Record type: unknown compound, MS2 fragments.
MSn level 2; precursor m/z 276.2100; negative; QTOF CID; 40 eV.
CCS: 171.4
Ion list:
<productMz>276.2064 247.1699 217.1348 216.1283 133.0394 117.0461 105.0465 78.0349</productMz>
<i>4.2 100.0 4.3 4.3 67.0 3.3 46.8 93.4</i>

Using [M-H]-, the arithmetic 276.2100 + 1.0073 gives 277.2173 Da for M.
A 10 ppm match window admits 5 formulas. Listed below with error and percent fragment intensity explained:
C15H32ClNO +0.1 ppm, 49%
C14H32NO2P +0.8 ppm, 49%
C16H27N3O +6.7 ppm, 79%
On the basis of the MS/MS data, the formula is C16H27N3O (+6.7 ppm; 5 rings and double bonds).
Fragments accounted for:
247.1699 C14H21N3O-, loss of C2H5
217.1348 C13H17N2O-, loss of C3H9N
216.1283 C13H16N2O-, loss of C3H10N
133.0394 C7H5N2O-, loss of C9H21N
117.0461 C7H5N2-, loss of C9H21NO
105.0465 C6H5N2-, loss of C10H21NO
78.0349 C5H4N-, loss of C11H22N2O
Candidate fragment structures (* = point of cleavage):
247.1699 *C(NC(=O)C(CC(C)(C)C)NC)c1ccncc1
217.1348 *C(CC(C)(C)C)C(=O)NC(*)c1ccncc1
216.1283 *C(CC(C)(C)C)C(=O)NC(*)c1ccncc1
133.0394 *C(=O)NC(*)c1ccncc1
It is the C16H27N3O compound drawn as CCC(NC(=O)C(CC(C)(C)C)NC)c1ccncc1.
